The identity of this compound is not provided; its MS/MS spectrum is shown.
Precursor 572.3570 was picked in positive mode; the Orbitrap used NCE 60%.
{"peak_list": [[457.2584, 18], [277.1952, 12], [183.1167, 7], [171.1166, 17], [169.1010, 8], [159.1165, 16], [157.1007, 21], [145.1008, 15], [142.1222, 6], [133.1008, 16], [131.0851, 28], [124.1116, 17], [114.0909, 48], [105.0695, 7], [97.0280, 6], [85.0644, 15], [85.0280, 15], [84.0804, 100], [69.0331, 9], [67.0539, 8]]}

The [M+H]+ assignment implies a neutral mass of 572.3570 - 1.0073 = 571.3497 Da.
Candidates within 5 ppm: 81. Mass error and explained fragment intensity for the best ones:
C34H50FNO3S +0.3 ppm, 100%
C31H51F2NO4S -1.7 ppm, 100%
C33H49NO7 -2.1 ppm, 100%
Equal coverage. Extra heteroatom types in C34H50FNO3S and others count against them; C33H49NO7 stands (-2.1 ppm, RDBE 10).
Assigned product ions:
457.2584 C27H37O6+, loss of C6H13NO
171.1166 C13H15+, loss of C20H35NO7
159.1165 C12H15+, loss of C21H35NO7
157.1007 C12H13+, loss of C21H37NO7
133.1008 C10H13+, loss of C23H37NO7
131.0851 C10H11+, loss of C23H39NO7
124.1116 C8H14N+, loss of C25H36O7
114.0909 C6H12NO+, loss of C27H38O6
84.0804 C5H10N+, loss of C28H40O7; tetrahydropyridinium (piperidine type)
Annotated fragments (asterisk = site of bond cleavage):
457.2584 *C(C)c1ccc2c(c1C)CC1C2CC=C2CC(OC3OC(CO)C(O)C(O)C3O)CCC21C
124.1116 *C(C)C1NCC(C)CC1*
114.0909 *C1NCC(C)CC1O
Which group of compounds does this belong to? Benzenoids / Fluorenes
The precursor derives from Veratrosine (C33H49NO7), SMILES Cc1c(C(C)C2NCC(C)CC2O)ccc2c1CC1C2CC=C2CC(OC3OC(CO)C(O)C(O)C3O)CCC21C.
